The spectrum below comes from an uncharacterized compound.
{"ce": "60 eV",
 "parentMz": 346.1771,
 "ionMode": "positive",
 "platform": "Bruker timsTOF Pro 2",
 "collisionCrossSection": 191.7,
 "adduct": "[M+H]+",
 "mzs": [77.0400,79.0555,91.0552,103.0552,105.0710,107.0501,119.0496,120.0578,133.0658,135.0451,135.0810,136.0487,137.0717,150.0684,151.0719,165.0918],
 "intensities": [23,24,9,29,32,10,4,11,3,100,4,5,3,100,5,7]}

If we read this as [M+H]+, the neutral should be 346.1771 - 1.0073 = 345.1698 Da.
Within 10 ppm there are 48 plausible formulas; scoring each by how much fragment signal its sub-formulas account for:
C15H24FN3O5 -0.5 ppm, 100%
C11H23N9O2S +0.8 ppm, 100%
C18H23N3O4 +2.8 ppm, 100%
Coverage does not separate C18H23N3O4 from C15H24FN3O5; the formula is C18H23N3O4 (+2.8 ppm, RDBE 9).
Sub-formulas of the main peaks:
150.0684 C7H8N3O+, loss of C11H16O3
135.0451 C8H7O2+, loss of C10H17N3O2
105.0710 C8H9+, loss of C10H15N3O4
103.0552 C8H7+, loss of C10H17N3O4
79.0555 C6H7+, loss of C12H17N3O4
Substructure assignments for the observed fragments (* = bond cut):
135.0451 *c1cc(OC)ccc1OC
The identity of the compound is COc1ccc(OC)c(C(C)NC(=O)Cn2cc3c(n2)CCOC3)c1, formula C18H23N3O4.
